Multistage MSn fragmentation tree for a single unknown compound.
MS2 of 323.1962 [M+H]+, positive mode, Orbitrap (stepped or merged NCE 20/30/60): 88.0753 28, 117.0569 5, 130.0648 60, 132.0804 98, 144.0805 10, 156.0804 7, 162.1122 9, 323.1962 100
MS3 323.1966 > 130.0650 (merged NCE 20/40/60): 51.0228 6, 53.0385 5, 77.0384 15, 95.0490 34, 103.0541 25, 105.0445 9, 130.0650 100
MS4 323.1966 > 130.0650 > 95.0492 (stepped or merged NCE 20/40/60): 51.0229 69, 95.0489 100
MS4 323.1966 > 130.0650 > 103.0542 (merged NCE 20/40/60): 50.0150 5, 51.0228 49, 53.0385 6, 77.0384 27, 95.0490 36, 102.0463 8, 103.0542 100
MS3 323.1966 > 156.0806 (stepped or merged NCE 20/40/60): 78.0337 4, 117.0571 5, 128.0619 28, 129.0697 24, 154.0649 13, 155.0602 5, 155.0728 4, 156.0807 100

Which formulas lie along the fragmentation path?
C17H27N2O4+ -(C8H19NO4)-> C9H8N+ -(CHN)-> C8H7+
C17H27N2O4+ -(C6H17NO4)-> C11H10N+
formula	C17H26N2O4
smiles	COCC(O)CN(CCO)CC(O)Cn1ccc2ccccc21
name	1-[(2-HYDROXY-3-METHOXYPROPYL)(2-HYDROXYETHYL)AMINO]-3-(1H-INDOL-1-YL)PROPAN-2-OL
